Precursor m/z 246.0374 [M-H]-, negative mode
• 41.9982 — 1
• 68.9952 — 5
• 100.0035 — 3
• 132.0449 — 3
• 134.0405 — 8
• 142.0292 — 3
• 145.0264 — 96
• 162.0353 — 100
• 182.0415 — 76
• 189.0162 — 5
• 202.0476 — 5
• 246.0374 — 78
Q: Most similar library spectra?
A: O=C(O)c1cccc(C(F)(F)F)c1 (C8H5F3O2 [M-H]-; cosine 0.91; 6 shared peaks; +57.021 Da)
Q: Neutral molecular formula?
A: C10H8F3NO3
Q: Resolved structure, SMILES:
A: O=C(O)CNC(=O)c1ccccc1C(F)(F)F
Q: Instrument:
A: Orbitrap ID-X
Q: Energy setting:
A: NCE 20%
